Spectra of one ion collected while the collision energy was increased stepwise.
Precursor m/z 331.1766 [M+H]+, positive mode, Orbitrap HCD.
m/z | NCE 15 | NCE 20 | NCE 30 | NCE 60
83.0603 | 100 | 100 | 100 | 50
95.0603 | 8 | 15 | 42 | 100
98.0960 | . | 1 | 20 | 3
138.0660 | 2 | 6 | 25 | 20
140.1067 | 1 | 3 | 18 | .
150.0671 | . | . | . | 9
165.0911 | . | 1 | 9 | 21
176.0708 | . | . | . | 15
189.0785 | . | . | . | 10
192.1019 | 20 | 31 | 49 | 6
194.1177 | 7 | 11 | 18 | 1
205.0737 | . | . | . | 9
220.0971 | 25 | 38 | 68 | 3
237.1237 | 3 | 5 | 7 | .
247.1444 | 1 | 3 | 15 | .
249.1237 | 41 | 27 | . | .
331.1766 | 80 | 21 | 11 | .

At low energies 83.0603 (C4H7N2+) dominates the spectrum; 95.0603 (C5H7N2+) does so at high energies.
Which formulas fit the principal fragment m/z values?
249.1237 C13H17N2O3+; 220.0971 C12H14NO3+; 194.1177 C11H16NO2+; 192.1019 C11H14NO2+; 176.0708 C10H10NO2+; 165.0911 C10H13O2+; 138.0660 C6H8N3O+; 95.0603 C5H7N2+
Formula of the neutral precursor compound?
C17H22N4O3
What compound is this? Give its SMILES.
c1(CNC(=O)N2CCc3cc(OC)c(OC)cc3C2)cn[nH]c1C
